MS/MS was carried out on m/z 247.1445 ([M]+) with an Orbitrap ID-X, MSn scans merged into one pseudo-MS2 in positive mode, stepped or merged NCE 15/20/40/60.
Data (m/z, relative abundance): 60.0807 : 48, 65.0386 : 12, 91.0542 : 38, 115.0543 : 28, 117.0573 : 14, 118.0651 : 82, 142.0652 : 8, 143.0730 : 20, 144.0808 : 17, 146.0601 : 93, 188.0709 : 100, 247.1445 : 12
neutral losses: C3H9N (trimethylamine) to 188.0709
formula: C14H19N2O2+
np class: Alkaloids; Tryptophan alkaloids
groups: carboxylic acid; quaternary ammonium; benzene ring; indole
smiles: C[N+](C)(C)C(Cc1c[nH]c2ccccc12)C(=O)O
name: Hypaphorine
reported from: Erythrina suberosa, Pisolithus tinctorius, Pisolithus arhizus and others
